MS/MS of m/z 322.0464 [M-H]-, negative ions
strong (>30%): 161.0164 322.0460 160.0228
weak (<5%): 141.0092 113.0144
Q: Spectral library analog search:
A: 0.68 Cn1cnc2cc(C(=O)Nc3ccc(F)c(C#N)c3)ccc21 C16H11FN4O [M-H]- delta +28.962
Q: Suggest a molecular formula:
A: C17H10FN3OS
Q: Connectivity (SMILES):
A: N#Cc1cc(F)ccc1NC(=O)c1cnc(-c2ccccc2)s1
Q: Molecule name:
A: N-(2-cyano-4-fluorophenyl)-2-phenyl-1,3-thiazole-5-carboxamide
Q: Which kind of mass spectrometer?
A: Bruker timsTOF Pro 2
Q: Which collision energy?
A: 20/40/60 eV combined
Q: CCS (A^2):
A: 174.2
